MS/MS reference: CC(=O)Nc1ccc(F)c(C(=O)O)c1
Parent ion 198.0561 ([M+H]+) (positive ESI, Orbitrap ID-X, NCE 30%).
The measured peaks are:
{43.018, 0.07} C2H3O+
{92.049, 0.15} C6H6N+
{111.024, 0.07} C6H4FO+
{112.055, 0.22} C6H7FN+
{116.005, 0.06}
{138.035, 0.09} C7H5FNO+
{152.051, 0.07} C8H7FNO+
{180.046, 1.00} C9H7FNO2+
